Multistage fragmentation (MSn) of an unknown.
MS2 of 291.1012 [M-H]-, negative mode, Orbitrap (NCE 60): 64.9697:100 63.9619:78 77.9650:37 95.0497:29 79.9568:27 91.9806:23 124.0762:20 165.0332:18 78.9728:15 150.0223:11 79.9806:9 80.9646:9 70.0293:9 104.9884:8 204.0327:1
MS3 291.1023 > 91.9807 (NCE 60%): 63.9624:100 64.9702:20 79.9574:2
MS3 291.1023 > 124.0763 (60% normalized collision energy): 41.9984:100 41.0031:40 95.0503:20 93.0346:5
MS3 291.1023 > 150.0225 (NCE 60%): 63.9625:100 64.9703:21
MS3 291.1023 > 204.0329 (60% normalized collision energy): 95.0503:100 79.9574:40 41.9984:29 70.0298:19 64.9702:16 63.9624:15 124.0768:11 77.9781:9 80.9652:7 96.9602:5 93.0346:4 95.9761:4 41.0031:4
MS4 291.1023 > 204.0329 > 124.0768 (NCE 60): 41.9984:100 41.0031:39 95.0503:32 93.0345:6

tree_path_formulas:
C11H19N2O5S- -(C10H17NO3)-> CH2NO2S-
C11H19N2O5S- -(C4H9NO4S)-> C7H10NO-
C11H19N2O5S- -(C7H11NO2)-> C4H8NO3S-
C11H19N2O5S- -(C4H9NO)-> C7H10NO4S- -(O3S)-> C7H10NO-
formula: C11H20N2O5S
smiles: O=C(O)CCC1CCN(S(=O)(=O)N2CCOCC2)C1
